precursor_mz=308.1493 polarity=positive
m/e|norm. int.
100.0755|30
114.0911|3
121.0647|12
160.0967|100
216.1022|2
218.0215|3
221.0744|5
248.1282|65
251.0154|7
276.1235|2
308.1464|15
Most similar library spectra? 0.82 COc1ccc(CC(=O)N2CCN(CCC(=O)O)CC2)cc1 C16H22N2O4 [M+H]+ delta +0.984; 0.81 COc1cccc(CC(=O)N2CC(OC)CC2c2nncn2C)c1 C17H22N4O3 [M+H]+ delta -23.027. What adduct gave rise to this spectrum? [M+H]+. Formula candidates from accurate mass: C16H21NO5 (+0.2 ppm), C11H22ClN5O3 (+3.0 ppm), C11H21F4NO4 (+4.4 ppm); 12 CHNOPSFCl formulas within 5 ppm. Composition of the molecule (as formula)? C16H21NO5. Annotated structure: COC(=O)C1CC(OC)CN1C(=O)Cc1cccc(OC)c1. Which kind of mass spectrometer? Orbitrap ID-X. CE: NCE 20.
